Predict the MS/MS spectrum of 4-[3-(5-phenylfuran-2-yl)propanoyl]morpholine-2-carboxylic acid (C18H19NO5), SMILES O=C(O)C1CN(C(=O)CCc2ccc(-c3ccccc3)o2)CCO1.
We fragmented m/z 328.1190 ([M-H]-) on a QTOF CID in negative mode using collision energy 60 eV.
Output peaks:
93.0343,15 117.0373,2 119.0488,3 130.0502,100 141.0725,2 143.0494,5 156.0579,3 169.0647,10 171.0815,32
Ion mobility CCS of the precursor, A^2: 184.5
